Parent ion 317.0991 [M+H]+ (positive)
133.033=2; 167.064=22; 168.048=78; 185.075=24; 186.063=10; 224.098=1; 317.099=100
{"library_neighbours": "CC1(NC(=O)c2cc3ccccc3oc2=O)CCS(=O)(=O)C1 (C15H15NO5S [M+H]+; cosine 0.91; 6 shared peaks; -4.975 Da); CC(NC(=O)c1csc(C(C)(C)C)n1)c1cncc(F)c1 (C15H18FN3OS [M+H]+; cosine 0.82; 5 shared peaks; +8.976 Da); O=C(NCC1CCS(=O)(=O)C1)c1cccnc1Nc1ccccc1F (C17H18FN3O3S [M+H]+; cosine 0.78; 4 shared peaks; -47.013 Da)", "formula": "C13H20N2O3S2", "precursor_ion": "C13H21N2O3S2+", "fragments": "185.075 C8H13N2OS+; 168.048 C8H10NOS+; 167.064 C8H11N2S+", "smiles": "CC(C)Cc1nc(C(=O)NC2(C)CCS(=O)(=O)C2)cs1", "instrument": "Bruker timsTOF Pro 2", "collision_energy": "20 eV", "ccs": "172.7"}
